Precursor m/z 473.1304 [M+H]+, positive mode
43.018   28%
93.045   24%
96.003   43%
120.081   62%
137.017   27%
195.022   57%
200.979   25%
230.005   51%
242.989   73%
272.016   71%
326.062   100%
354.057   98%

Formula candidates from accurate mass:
C21H26ClFN2O5S (-0.8 ppm), C22H24N4O4S2 (-1.6 ppm), C27H22Cl2N4 (+2.1 ppm), C23H20N8S2 (-4.5 ppm); 204 CHNOPSFCl formulas within 5 ppm
Write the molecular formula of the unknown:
C22H24N4O4S2
What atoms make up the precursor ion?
C22H25N4O4S2+
Which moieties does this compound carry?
amide, sulfonamide, benzene ring, piperidine, thiophene
Annotation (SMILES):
Cc1nc(-c2cc(S(=O)(=O)N3CCC(C(=O)N4CCc5ccccc54)CC3)c(C)s2)no1
MS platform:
Orbitrap ID-X, MSn scans merged into one pseudo-MS2
Energy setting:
merged NCE 20/30/40/60
